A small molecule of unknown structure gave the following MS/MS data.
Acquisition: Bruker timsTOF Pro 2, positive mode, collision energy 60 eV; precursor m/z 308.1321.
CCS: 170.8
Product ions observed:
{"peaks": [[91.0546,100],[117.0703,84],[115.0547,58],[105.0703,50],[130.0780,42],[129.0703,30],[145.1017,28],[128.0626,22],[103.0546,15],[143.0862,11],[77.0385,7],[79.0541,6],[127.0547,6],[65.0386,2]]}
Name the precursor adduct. [M+H]+
Exact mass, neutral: 307.1242
What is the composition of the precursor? C16H22NO3S+
Product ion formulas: 117.0703 C9H9+; 115.0547 C9H7+; 91.0546 C7H7+
Give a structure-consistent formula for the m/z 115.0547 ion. C9H7+
Single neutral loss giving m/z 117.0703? C7H13NO3S
What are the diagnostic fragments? 91.0546 = benzyl/tropylium; 77.0385 = phenyl
Formula: C16H21NO3S
What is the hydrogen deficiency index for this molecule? 7
List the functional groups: amide, benzene ring
Identify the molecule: 1,1-dioxo-N-[(1,2,3,4-tetrahydronaphthalen-1-yl)methyl]-1lambda6-thiolane-3-carboxamide
Can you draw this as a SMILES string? O=C(NCC1CCCc2ccccc21)C1CCS(=O)(=O)C1
